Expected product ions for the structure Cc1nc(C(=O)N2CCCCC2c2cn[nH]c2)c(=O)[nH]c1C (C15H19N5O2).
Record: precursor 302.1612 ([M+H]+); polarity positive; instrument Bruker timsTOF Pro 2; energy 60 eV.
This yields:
80.050 = 0.46 C5H6N+
81.045 = 0.56 C4H5N2+
82.029 = 0.13 C4H4NO+
93.058 = 0.12 C6H7N+
95.061 = 0.29 C5H7N2+
107.061 = 0.31 C6H7N2+
119.061 = 0.11 C7H7N2+
123.056 = 1.00 C6H7N2O+
